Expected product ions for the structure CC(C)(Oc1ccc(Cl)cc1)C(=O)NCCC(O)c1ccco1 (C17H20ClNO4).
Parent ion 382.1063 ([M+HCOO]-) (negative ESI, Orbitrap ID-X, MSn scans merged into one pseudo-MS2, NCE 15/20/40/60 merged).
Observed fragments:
250.0633 100 C13H13ClNO2-
43.0188 89 C2H3O-
126.0116 77
67.0189 47 C4H3O-
44.9976 46
336.1000 35 C17H19ClNO4-
41.0031 29 C2HO-
182.0377 21 C9H9ClNO-
126.9951 20 C6H4ClO-
103.0399 19
57.0344 17 C3H5O-
49.0082 8 C4H-
84.0449 3 C4H6NO-
